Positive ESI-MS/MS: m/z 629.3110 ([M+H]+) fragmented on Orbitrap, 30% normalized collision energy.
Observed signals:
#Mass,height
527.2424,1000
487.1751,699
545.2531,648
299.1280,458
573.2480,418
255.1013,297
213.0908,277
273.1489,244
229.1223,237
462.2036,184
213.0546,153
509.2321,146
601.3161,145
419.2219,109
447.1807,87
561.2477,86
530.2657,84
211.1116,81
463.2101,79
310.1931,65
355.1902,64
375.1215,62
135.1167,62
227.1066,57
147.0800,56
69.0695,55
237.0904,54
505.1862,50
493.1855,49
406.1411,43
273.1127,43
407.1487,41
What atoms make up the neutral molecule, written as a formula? C38H44O8
What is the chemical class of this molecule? Organoheterocyclic compounds > Benzopyrans
Which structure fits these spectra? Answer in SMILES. C=C(C)C1CCC2(C)CC1c1c(O)c3c(c(CC=C(C)C)c1O2)OC12C(=CC4CC1C(C)(C)OC2(CC=C(C)C(=O)O)C4=O)C3=O
Chemical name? Gambogellic Acid
